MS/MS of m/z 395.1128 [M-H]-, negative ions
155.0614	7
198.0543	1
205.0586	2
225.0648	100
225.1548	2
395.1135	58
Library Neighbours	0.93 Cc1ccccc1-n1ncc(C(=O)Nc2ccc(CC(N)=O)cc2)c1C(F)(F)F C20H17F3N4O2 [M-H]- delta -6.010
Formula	C21H15F3N4O
Fragments	225.0648 C11H8F3N2-, 155.0614 C10H7N2-
Rdbe	15
Groups	amide; benzene ring; pyridine; pyrazole; trifluoromethyl
Smiles	Cc1ccccc1-n1ncc(C(=O)Nc2ccc3ncccc3c2)c1C(F)(F)F
Instrument	Bruker timsTOF Pro 2
Collision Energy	20 eV
Ccs	194.7
